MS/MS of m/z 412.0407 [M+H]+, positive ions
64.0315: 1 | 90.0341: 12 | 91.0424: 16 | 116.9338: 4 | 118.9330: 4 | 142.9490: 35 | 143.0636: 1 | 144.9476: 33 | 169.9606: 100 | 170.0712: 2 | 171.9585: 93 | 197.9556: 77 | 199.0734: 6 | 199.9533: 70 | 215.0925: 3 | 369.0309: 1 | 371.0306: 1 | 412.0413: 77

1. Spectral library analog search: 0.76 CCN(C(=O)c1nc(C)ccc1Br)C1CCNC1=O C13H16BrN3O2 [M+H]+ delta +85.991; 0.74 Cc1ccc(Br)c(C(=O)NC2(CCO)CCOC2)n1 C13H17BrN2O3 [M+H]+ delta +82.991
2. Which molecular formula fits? C18H14BrN5O2
3. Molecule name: 1-{3-[5-(5-bromo-4-methylpyridin-3-yl)-1,2,4-oxadiazol-3-yl]phenyl}-5-methyl-2,3-dihydro-1H-imidazol-2-one
4. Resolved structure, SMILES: n1(-c2cccc(-c3noc(-c4cncc(Br)c4C)n3)c2)c(C)c[nH]c1=O
5. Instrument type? Bruker timsTOF Pro 2
6. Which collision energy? 20/40/60 eV combined
7. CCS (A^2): 198.4
